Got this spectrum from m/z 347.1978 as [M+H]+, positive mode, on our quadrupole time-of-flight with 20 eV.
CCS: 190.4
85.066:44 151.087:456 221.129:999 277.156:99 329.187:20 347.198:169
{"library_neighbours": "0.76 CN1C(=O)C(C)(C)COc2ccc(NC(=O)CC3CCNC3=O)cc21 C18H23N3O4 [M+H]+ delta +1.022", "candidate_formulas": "C17H31FN2S2 (-2.2 ppm), C10H28FN6O4P (+3.3 ppm), C17H23FN6O (-3.5 ppm), C19H26N2O4 (+3.7 ppm), C17H26N6S (-9.9 ppm); 39 CHNOPSFCl formulas within 10 ppm", "formula": "C19H26N2O4", "fragments": "277.156 C15H21N2O3+; 221.129 C12H17N2O2+; 151.087 C8H11N2O+; 85.066 C5H9O+", "smiles": "CN1C(=O)C(C)(C)COc2ccc(NC(=O)CC3CCCCO3)cc21", "name": "2-(oxan-2-yl)-N-(3,3,5-trimethyl-4-oxo-2,3,4,5-tetrahydro-1,5-benzoxazepin-7-yl)acetamide"}
